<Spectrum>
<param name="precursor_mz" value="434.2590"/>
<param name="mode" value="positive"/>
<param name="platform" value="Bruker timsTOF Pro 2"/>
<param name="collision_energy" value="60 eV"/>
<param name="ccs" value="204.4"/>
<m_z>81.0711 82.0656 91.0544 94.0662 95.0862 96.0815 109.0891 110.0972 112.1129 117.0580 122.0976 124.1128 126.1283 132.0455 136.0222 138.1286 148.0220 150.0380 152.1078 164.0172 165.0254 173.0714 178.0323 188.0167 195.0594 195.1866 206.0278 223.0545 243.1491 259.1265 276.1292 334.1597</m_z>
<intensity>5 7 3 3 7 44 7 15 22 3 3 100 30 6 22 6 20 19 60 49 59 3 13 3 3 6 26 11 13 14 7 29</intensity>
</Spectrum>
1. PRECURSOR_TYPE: [M+H]+
2. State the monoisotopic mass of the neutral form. 433.2511
3. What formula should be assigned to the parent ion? C22H36N5O2S+
4. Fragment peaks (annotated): 334.1597 C17H24N3O2S+; 206.0278 C10H8NO2S+; 164.0172 C8H6NOS+; 152.1078 C9H14NO+; 136.0222 C7H6NS+; 126.1283 C8H16N+; 124.1128 C8H14N+; 96.0815 C6H10N+
5. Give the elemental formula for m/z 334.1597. C17H24N3O2S+
6. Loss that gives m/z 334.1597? C5H12N2
7. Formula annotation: C22H35N5O2S
8. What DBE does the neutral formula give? 8
9. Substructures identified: amide, tertiary amine, thioether, benzene ring, piperidine, piperazine
10. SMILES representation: CN1CCN(CC2(C)CCN(CC(=O)Nc3ccccc3SCC(N)=O)CC2)CC1
